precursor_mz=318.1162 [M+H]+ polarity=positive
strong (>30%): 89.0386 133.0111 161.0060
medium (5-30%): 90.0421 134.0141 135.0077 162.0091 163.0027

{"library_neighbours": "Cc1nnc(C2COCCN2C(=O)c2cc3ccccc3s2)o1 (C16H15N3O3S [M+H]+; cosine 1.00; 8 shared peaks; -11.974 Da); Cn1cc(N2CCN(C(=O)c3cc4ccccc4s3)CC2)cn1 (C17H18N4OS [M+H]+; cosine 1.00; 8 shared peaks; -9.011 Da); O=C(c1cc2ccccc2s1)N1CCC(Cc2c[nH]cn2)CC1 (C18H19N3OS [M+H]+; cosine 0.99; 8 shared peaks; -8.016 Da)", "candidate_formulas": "C17H19NO3S (+1.1 ppm), C15H16FN5S (-6.7 ppm), C11H24ClNO5S (+8.0 ppm); 48 CHNOPSFCl formulas within 10 ppm", "formula": "C17H19NO3S", "fragments": "161.0060 C9H5OS+, 135.0077 C7H3O3+, 133.0111 C8H5S+", "groups": "ester; amide; benzene ring; piperidine; thiophene", "smiles": "CCOC(=O)C1CCCN(C(=O)c2cc3ccccc3s2)C1", "instrument": "Bruker timsTOF Pro 2", "collision_energy": "60 eV", "ccs": "172.8"}
